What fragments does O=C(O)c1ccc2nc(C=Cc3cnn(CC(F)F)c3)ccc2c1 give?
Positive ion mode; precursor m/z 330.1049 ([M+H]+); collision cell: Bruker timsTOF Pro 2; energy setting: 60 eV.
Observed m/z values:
| m/z | rel. int. | ion |
|---|---|---|
| 101.039 | 14 |  |
| 128.050 | 32 | C9H6N+ |
| 156.045 | 13 | C10H6NO+ |
| 166.066 | 19 |  |
| 167.073 | 100 |  |
| 172.039 | 52 | C10H6NO2+ |
| 178.065 | 17 |  |
| 180.081 | 14 |  |
| 191.070 | 16 |  |
| 192.071 | 22 |  |
| 193.076 | 26 |  |
| 205.077 | 16 |  |
| 211.063 | 27 |  |
| 224.071 | 25 |  |
| 237.067 | 15 |  |
| 249.066 | 22 | C15H9N2O2+ |
| 251.082 | 33 |  |
| 278.093 | 14 | C16H12N3O2+ |
CCS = 172.2
